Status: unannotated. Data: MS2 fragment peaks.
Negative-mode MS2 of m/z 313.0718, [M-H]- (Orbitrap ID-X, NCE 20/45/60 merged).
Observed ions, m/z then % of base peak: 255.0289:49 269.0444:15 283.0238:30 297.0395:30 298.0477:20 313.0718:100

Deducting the [M-H]- adduct from the precursor gives 313.0718 + 1.0073 = 314.0791 Da.
Q: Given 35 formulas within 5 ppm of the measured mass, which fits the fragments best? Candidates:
C13H10F4N4O 0.0 ppm, 100%
C17H14O6 +0.1 ppm, 100%
C9H15F5O6 +0.6 ppm, 100%
C15H16F2O3S +0.8 ppm, 100%
C18H18OS2 -2.6 ppm, 100%
Fragment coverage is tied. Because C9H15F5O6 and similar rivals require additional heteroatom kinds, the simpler C17H14O6 is chosen (+0.1 ppm; RDBE 11).
Peak-by-peak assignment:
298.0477 C16H10O6-, loss of a methyl radical (CH3)
297.0395 C16H9O6-, loss of CH4
283.0238 C15H7O6-, loss of C2H6
269.0444 C15H9O5-, loss of C2H4O
255.0289 C14H7O5-, loss of C3H6O
Here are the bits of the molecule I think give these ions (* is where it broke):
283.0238 *Oc1cc(O)c2c(=O)cc(-c3ccc(O)c(O*)c3)oc2c1
Pathway, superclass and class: Shikimates and Phenylpropanoids / Flavonoids / Flavones
Known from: Lethedon tannensis, Artemisia gmelinii, Vernonanthura nudiflora, Chromolaena meridensis and 10 more
Thus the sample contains Velutin (C17H14O6), drawn as COc1cc(O)c2c(=O)cc(-c3ccc(O)c(OC)c3)oc2c1.
Other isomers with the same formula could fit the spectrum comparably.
